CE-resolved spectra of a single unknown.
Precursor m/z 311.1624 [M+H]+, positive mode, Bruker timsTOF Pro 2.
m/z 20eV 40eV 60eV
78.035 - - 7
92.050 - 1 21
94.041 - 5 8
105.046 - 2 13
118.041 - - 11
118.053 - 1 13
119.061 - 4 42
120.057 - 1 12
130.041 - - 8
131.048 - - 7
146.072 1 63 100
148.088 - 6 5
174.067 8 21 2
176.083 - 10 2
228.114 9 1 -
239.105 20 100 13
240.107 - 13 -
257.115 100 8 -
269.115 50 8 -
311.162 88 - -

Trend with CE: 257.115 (C12H13N6O+) dominant early, 146.072 (C8H8N3+) dominant late.
Q: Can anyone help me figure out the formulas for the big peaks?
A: 269.115 C13H13N6O+, 257.115 C12H13N6O+, 239.105 C12H11N6+, 174.067 C9H8N3O+, 146.072 C8H8N3+, 120.057 C6H6N3+, 119.061 C7H7N2+, 118.053 C7H6N2+
Q: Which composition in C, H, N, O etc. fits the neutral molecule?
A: C16H18N6O
Q: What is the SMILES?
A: Cc1cc(C(=O)Nc2ccnn2CC2CC2)c2cnn(C)c2n1
